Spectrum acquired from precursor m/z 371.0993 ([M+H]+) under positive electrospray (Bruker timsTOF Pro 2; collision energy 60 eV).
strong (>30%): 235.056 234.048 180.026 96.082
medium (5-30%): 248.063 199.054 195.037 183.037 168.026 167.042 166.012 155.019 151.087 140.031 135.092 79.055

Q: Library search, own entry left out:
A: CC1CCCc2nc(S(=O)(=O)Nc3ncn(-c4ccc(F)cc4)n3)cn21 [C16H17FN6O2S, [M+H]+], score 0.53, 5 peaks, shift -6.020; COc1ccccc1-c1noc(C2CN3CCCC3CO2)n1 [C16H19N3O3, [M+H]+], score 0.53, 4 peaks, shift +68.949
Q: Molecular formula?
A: C15H16F2N4O3S
Q: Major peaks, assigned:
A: 140.031 C7H4F2N+
Q: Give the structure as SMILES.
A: CC1CCCc2nc(S(=O)(=O)Nc3cc(F)c(F)cc3C(N)=O)cn21
Q: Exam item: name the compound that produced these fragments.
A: 4,5-difluoro-2-{5-methyl-5H,6H,7H,8H-imidazo[1,2-a]pyridine-2-sulfonamido}benzamide
